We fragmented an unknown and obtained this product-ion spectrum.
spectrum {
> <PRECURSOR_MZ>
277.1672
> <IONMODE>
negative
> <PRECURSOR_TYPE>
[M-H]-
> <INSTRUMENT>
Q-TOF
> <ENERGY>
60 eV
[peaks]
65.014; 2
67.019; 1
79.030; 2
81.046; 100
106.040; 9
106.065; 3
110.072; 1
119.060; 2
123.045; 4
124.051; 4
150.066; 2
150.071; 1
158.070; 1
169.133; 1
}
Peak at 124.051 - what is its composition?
C5H6N3O-
Formula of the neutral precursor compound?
C14H22N4O2
Groups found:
amide; lactam; pyrazole
What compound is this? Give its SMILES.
Cc1c[nH]nc1C(=O)NC1CCC(=O)NC1C(C)(C)C
